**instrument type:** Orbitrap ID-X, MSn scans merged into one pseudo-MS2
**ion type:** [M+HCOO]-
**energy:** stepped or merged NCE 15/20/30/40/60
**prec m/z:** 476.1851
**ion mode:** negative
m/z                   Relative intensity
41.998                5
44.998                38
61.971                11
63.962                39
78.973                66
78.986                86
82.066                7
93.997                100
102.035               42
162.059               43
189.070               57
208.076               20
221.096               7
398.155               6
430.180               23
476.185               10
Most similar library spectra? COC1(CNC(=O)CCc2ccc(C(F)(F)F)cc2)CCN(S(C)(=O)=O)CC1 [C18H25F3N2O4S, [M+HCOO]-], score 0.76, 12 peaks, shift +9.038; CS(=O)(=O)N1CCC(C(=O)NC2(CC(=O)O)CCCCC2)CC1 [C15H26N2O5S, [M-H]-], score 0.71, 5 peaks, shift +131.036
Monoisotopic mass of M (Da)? 431.1879
Formula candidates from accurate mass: C23H30FN3S2 (+0.9 ppm), C22H29N3O4S (-2.3 ppm), C10H26F5N9O2S (+4.3 ppm); 69 CHNOPSFCl formulas within 5 ppm
Provide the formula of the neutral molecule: C22H29N3O4S
Fragmentation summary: 430.180 C22H28N3O4S-; 189.070 C7H13N2O2S-; 162.059 C6H12NO2S-; 102.035 C7H4N-; 93.997 CH4NO2S-; 78.986 CH3O2S-; 78.973 HNO2S-; 63.962 O2S-
Which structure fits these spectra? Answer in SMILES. COC1(CNC(=O)NC(c2ccccc2)c2ccccc2)CCN(S(C)(=O)=O)CC1
